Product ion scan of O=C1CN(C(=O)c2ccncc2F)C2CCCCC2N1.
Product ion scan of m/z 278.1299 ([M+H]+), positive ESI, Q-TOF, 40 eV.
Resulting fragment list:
278.1304 = 0.147 = C14H17FN3O2+
258.1228 = 0.098 = C14H16N3O2+
161.0344 = 0.087 = C8H5N2O2+
153.0461 = 0.457 = C7H6FN2O+
98.0973 = 0.114 = C6H12N+
98.0406 = 1.000 = C5H5FN+
97.0331 = 0.077 = C5H4FN+
81.0704 = 0.066 = C6H9+
